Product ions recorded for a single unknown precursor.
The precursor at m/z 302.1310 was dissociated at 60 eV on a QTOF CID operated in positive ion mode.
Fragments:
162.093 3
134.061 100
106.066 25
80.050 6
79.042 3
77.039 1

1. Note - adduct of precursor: [M+H]+
2. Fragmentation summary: 80.050 C5H6N+
3. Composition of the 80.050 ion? C5H6N+
4. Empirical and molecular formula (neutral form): C16H16FN3O2
5. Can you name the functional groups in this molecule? amide, pyridine, aryl fluoride
6. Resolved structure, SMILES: O=C(NC1CCCOC1c1ccncc1)c1cncc(F)c1
